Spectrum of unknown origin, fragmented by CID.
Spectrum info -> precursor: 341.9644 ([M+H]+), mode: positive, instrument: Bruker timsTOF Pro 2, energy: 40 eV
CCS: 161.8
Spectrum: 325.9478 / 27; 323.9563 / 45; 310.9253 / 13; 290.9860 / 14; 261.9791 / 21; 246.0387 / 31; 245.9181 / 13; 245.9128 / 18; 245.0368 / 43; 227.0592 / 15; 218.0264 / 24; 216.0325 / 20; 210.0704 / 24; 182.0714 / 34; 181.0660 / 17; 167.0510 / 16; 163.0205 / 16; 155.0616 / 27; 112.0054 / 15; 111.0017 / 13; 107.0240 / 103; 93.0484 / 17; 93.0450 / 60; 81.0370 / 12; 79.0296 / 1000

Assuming [M+H]+, what neutral mass results? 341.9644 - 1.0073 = 340.9571 Da.
Allowing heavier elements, C12H9BrClN3O2 fits at +1.3 ppm (RDBE 9).
With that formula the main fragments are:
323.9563 C12H8BrClN3O+, loss of water (H2O)
245.0368 C12H8ClN3O+, loss of BrH2O
182.0714 C11H8N3+, loss of CH2BrClO2
107.0240 C5H3N2O+, loss of C7H7BrClNO
79.0296 C4H3N2+, loss of C8H7BrClNO2
For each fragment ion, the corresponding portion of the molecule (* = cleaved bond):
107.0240 *C(=O)c1cnccn1
79.0296 *c1cnccn1
What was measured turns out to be COc1c(Br)cc(Cl)cc1NC(=O)c1cnccn1, i.e. C12H9BrClN3O2.
